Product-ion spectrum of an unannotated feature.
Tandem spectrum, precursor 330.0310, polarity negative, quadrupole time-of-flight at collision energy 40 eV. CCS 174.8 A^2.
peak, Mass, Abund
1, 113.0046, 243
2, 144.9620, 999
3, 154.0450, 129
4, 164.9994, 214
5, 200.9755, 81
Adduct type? [M-H]-. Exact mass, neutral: 331.0378. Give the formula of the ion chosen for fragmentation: C14H14Cl2NO4-. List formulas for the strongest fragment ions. 164.9994 C8H4ClNO-; 144.9620 C6H3Cl2-. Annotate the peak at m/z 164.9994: C8H4ClNO-. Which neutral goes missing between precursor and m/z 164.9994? C6H10ClO3. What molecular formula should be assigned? C14H15Cl2NO4. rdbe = 7. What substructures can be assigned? carboxylic acid; amide; benzene ring; aryl chloride. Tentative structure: c1(C(=O)N(CC(=O)O)C2CCOCC2)ccc(Cl)cc1Cl.
